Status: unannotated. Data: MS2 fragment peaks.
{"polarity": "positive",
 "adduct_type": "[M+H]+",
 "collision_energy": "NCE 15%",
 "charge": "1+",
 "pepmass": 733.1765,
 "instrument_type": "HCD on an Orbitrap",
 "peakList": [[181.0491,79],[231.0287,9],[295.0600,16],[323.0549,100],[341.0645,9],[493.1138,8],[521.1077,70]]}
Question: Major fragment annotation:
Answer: 521.1077 C27H21O11+, 341.0645 C18H13O7+, 323.0549 C18H11O6+, 295.0600 C17H11O5+, 181.0491 C9H9O4+
Question: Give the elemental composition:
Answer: C37H32O16
Question: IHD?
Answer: 22
Question: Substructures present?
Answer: carboxylic acid, ester, phenol, methoxy, benzene ring
Question: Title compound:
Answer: 9''-Methyl salvianolate B
Question: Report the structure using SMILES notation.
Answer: COC(=O)C(Cc1ccc(O)c(O)c1)OC(=O)C1c2c(C=CC(=O)OC(Cc3ccc(O)c(O)c3)C(=O)O)ccc(O)c2OC1c1ccc(O)c(O)c1
